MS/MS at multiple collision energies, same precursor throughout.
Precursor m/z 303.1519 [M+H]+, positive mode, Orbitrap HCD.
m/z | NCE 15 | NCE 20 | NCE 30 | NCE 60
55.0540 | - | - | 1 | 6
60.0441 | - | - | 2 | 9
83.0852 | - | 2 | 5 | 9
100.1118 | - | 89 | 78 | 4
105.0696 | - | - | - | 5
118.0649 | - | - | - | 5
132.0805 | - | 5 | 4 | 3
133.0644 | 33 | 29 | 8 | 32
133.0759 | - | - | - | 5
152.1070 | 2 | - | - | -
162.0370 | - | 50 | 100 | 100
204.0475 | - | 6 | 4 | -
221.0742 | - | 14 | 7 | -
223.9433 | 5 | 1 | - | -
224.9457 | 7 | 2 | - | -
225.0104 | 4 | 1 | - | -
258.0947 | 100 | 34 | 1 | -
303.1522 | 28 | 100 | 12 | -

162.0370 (C9H8NS+) becomes the base peak at high energy, while 258.0947 (C15H16NOS+) holds that role at low energy.
- Top-ranked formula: C17H22N2OS
- Structure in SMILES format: Cn1cc(SCC(=O)NC2CCCCC2)c2ccccc21
